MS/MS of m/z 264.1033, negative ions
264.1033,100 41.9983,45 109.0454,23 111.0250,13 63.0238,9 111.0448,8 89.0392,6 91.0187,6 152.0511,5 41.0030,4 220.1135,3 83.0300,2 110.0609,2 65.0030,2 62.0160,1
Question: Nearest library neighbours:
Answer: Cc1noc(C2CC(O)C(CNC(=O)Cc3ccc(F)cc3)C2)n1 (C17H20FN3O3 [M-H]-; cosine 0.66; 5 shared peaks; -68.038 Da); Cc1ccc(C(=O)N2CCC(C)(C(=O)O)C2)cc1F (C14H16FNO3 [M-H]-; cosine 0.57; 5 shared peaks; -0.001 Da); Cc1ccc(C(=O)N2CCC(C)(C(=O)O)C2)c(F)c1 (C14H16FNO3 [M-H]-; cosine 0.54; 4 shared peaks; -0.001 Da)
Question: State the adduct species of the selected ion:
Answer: [M-H]-
Question: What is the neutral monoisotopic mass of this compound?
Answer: 265.1114
Question: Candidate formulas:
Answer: C9H17ClFN5O (0.0 ppm), C10H15N7S (-1.5 ppm), C9H16F5NO2 (+1.7 ppm), C7H13F2N7O2 (+2.6 ppm), C14H16FNO3 (-3.2 ppm); 11 CHNOPSFCl formulas within 5 ppm
Question: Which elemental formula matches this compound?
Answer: C14H16FNO3
Question: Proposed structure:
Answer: Cc1ccc(F)cc1C(=O)NC1CCC(C(=O)O)C1
Question: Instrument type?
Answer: Orbitrap ID-X, MSn scans merged into one pseudo-MS2
Question: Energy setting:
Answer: merged NCE 20/40/45/60
